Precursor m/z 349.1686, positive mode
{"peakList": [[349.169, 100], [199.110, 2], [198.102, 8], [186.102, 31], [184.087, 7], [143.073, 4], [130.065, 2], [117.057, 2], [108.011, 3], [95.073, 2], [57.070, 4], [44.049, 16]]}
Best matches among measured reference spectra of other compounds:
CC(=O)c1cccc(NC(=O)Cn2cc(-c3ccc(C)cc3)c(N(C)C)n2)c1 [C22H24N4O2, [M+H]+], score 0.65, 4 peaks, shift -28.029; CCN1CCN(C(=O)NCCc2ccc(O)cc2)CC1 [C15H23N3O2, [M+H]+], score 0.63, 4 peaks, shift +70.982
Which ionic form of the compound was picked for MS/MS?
[M+H]+
Monoisotopic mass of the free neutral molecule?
348.1620
What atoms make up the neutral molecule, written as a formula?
C17H24N4O2S
Key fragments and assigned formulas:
198.102 C12H12N3+, 186.102 C11H12N3+, 184.087 C11H10N3+, 57.070 C4H9+, 44.049 C2H6N+
Interpret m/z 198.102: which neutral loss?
C5H13NO2S
Motif-indicating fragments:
57.070 = butyl cation
What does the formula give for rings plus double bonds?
8
Which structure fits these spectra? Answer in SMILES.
CCCCS(=O)(=O)NCCn1nc(-c2ccccn2)cc1C1CC1
Instrument:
Orbitrap ID-X
CE:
merged NCE 15/20/45/60
